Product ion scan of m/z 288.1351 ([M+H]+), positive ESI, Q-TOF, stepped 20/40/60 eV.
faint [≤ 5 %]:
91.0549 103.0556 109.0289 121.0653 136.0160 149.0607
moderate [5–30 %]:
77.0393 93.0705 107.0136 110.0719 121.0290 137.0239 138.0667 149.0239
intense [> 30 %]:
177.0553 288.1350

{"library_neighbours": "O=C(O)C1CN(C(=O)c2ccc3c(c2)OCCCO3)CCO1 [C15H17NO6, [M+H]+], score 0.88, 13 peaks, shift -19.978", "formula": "C15H17N3O3", "fragments": "177.0553 C10H9O3+; 149.0239 C8H5O3+; 138.0667 C6H8N3O+; 121.0290 C7H5O2+; 110.0719 C5H8N3+", "smiles": "CN(C(=O)c1ccc2c(c1)OCCCO2)c1cnn(C)c1", "name": "N-methyl-N-(1-methyl-1H-pyrazol-4-yl)-3,4-dihydro-2H-1,5-benzodioxepine-7-carboxamide"}
